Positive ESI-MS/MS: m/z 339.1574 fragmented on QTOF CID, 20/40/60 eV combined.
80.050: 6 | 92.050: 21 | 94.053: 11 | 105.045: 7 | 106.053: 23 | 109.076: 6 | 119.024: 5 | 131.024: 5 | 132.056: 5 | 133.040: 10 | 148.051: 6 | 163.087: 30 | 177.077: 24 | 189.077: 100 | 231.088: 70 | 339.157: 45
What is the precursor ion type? [M+H]+. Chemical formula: C17H18N6O2. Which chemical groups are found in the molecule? amide; pyridine. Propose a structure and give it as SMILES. Cc1noc(-c2cccnc2NCCC(=O)NCc2ccncc2)n1.
